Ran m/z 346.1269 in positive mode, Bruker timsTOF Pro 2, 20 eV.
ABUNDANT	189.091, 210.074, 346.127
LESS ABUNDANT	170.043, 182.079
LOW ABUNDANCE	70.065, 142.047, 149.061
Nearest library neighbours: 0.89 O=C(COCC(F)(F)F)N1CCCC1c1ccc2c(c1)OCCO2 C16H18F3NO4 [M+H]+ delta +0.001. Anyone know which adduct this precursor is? [M+H]+. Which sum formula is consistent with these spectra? C16H18F3NO4. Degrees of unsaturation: 7. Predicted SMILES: O=C(COCC(F)(F)F)N1CCCC1c1cccc2c1OCCO2.
